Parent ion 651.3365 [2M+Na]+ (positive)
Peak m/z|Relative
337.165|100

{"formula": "C17H22N4O2", "instrument": "Bruker timsTOF Pro 2", "collision_energy": "40 eV", "ccs": "253.6"}
